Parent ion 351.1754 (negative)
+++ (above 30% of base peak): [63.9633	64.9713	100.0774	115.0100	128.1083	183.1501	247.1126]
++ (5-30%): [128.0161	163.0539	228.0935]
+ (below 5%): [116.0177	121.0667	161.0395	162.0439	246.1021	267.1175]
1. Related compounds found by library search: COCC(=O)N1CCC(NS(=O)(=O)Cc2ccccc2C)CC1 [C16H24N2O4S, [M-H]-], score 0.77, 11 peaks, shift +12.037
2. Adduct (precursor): [M-H]-
3. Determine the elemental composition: C18H28N2O3S
4. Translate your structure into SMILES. Cc1ccccc1CS(=O)(=O)NC1CCN(C(=O)CC(C)C)CC1
5. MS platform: Bruker timsTOF Pro 2
6. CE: 40 eV
7. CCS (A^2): 191.1
